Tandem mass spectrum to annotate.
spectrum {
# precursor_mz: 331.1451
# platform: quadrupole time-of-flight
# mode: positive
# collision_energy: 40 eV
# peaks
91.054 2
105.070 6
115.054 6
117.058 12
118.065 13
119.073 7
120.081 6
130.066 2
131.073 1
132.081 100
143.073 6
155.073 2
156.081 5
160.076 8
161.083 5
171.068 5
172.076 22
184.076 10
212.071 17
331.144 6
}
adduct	[M+H]+
formula	C21H18N2O2
smiles	c1(-c2ccc(OCC(=O)N3CCc4ccccc43)cn2)ccccc1
name	1-(2,3-dihydro-1H-indol-1-yl)-2-[(6-phenylpyridin-3-yl)oxy]ethan-1-one
